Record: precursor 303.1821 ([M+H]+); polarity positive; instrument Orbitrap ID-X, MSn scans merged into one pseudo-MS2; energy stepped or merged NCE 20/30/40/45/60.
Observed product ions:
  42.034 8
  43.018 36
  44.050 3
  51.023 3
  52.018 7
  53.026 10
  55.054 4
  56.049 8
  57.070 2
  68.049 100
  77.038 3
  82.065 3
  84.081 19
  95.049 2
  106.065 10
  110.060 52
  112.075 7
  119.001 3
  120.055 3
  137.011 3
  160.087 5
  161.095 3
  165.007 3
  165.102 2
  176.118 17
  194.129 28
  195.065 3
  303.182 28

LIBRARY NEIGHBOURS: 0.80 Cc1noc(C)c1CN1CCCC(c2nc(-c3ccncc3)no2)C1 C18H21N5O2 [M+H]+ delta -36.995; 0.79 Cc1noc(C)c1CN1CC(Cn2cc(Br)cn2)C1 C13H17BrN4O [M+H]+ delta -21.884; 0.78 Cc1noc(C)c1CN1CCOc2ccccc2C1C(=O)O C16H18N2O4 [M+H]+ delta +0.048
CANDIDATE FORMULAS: C11H25F3N4S (-1.3 ppm), C16H22N4O2 (+1.8 ppm), C13H23FN4O3 (-2.0 ppm); 10 CHNOPSFCl formulas within 5 ppm
FORMULA: C16H22N4O2
SMILES: c1(C)noc(C)c1CN1CCCC(c2nc(C3CC3)no2)C1
